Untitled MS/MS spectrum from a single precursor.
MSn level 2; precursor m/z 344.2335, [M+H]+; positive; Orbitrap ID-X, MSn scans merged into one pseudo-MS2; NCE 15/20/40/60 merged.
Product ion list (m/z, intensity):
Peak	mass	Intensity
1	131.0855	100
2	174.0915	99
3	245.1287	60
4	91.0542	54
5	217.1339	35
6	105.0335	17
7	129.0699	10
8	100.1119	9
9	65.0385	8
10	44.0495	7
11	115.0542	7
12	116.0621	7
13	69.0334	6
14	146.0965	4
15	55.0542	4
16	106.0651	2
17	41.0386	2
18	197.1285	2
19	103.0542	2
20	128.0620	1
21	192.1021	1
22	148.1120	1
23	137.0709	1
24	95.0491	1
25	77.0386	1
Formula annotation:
C20H29N3O2
Which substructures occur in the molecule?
amide; urea; benzene ring; piperidine; pyrrolidine
Translate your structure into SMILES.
CC(NC(=O)N1CCCC1c1ccccc1)C(=O)N1CCCCC1C
